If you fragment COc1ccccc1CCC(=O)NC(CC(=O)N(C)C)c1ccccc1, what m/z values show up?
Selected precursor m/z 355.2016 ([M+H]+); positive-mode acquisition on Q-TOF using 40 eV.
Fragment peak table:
72.045   0.12 C3H6NO+
77.039   0.03 C6H5+
79.055   0.04 C6H7+
91.055   0.12 C7H7+
93.070   0.02 C7H9+
103.055   0.15 C8H7+
105.070   0.03 C8H9+
106.065   1.00 C7H8N+
121.065   0.68 C8H9O+
131.049   0.60 C9H7O+
134.097   0.02 C9H12N+
135.081   0.22 C9H11O+
148.076   0.25 C9H10NO+
163.076   0.07 C10H11O2+
176.107   0.13 C11H14NO+
CCS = 181.1
